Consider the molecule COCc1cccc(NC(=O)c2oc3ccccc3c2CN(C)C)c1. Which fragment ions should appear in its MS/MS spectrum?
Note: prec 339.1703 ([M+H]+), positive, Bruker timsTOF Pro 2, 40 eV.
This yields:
x=132.045 y=6 = C8H6NO+
x=159.044 y=12 = C10H7O2+
x=206.097 y=12 = C15H12N+
x=207.086 y=7
x=216.080 y=11 = C16H10N+
x=220.077 y=14 = C15H10NO+
x=232.075 y=23 = C16H10NO+
x=233.083 y=14 = C16H11NO+
x=234.092 y=65 = C16H12NO+
x=244.076 y=16 = C17H10NO+
x=262.087 y=100 = C17H12NO2+
x=264.100 y=14 = C17H14NO2+
Ion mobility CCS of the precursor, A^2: 189.5
